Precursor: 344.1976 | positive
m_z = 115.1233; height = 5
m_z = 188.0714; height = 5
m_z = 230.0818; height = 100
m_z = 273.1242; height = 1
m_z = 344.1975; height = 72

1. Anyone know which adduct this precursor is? [M+H]+
2. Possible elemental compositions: C12H31ClN5O2P (-0.2 ppm), C11H27ClFN7O2 (+1.3 ppm), C10H27FN7O3P (+1.8 ppm), C19H25N3O3 (+2.1 ppm); 40 CHNOPSFCl formulas within 10 ppm
3. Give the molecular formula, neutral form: C19H25N3O3
4. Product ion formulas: 230.0818 C13H12NO3+, 188.0714 C11H10NO2+, 115.1233 C6H15N2+
5. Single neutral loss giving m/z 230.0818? C6H14N2
6. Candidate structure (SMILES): CCN1CCN(C(=O)CCc2ncc(-c3ccc(OC)cc3)o2)CC1
7. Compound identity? 1-(4-ethylpiperazin-1-yl)-3-[5-(4-methoxyphenyl)-1,3-oxazol-2-yl]propan-1-one
8. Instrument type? Bruker timsTOF Pro 2
9. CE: 20 eV
10. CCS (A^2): 190.4
